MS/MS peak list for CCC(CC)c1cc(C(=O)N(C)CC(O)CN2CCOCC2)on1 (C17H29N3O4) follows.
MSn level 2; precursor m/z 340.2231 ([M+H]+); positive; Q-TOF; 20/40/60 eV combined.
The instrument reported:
#mz INTENSITY
340.224 1.00
126.092 0.58
253.156 0.23
322.213 0.22
183.077 0.21
100.076 0.20
139.051 0.16
138.092 0.08
166.087 0.07
98.097 0.06
68.013 0.06
